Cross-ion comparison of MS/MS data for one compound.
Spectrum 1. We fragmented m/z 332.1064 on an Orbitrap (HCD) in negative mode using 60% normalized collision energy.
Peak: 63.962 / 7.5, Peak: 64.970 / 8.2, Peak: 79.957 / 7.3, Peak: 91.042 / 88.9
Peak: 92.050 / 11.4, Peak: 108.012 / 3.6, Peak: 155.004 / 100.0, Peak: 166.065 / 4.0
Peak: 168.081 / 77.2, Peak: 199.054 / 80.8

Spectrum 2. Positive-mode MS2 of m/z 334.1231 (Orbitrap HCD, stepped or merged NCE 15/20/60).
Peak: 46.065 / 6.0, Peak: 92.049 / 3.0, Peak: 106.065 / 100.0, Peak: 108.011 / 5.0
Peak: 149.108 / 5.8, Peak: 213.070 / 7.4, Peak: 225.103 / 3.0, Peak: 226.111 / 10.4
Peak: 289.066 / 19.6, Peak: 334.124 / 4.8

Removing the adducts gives 333.1137 from 332.1064 as [M-H]-; 333.1158 from 334.1231 as [M+H]+.
- Provide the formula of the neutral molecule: C16H19N3O3S
- Label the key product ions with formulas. from the [M-H]- precursor, 199.054 C8H11N2O2S-, 155.004 C6H5NO2S-, 92.050 C6H6N-, 91.042 C6H5N-, 64.970 HO2S-
- Structure, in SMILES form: c1ccc(NC(=O)CN(c2ccccc2)S(=O)(=O)N(C)C)cc1
